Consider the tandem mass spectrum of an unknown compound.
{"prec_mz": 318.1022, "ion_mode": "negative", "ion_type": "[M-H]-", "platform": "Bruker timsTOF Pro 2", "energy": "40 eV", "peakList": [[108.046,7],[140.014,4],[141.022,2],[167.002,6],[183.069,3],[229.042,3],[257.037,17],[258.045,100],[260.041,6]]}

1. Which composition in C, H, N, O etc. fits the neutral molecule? C16H18ClN3O2
2. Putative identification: N-{3-chloro-2-[(propan-2-yl)amino]phenyl}-6-methyl-2-oxo-1,2-dihydropyridine-3-carboxamide
3. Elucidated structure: Cc1ccc(C(=O)Nc2cccc(Cl)c2NC(C)C)c(=O)[nH]1
